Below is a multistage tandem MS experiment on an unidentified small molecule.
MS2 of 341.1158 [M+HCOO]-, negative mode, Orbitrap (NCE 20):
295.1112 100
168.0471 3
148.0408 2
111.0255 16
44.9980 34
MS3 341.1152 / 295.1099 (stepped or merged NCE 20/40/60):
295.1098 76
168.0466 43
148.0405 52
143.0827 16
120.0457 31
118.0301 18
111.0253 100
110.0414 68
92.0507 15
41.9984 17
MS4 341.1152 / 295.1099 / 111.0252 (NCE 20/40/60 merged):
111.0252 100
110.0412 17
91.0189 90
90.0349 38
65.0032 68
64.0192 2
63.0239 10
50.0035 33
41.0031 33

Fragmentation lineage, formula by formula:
C15H18FN2O6-, minus CH2O2 gives C14H16FN2O4-, minus C8H12N2O3 gives C6H4FO-
1. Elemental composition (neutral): C14H17FN2O4
2. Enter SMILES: NC(=O)C1(O)CCN(C(=O)COc2ccccc2F)CC1
